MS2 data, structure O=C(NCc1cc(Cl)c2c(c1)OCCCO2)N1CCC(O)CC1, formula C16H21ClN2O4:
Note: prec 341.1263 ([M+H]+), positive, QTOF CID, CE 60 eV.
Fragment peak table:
75.0242 -> I=6 = C6H3+
77.0399 -> I=17 = C6H5+
84.0822 -> I=10 = C5H10N+
105.0714 -> I=5 = C8H9+
111.0003 -> I=10 = C6H4Cl+
113.0160 -> I=8 = C6H6Cl+
115.0555 -> I=8 = C9H7+
116.0633 -> I=2 = C9H8+
121.0291 -> I=3 = C7H5O2+
128.0719 -> I=3 = C6H10NO2+
133.0658 -> I=3 = C9H9O+
138.9949 -> I=12 = C7H4ClO+
141.0109 -> I=4 = C7H6ClO+
157.0056 -> I=38 = C7H6ClO2+
169.0058 -> I=100 = C8H6ClO2+
197.0381 -> I=8
